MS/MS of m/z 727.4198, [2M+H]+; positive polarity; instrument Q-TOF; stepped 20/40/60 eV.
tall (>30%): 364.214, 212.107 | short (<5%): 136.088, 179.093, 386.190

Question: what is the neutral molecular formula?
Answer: C21H25N5O
Question: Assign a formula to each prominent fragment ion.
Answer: 364.214 C21H26N5O+; 212.107 C14H14NO+; 136.088 C7H10N3+
Question: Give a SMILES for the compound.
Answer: Cc1cc(C(=O)NCCc2nnc3n2CCC3)c(C)n1Cc1ccccc1
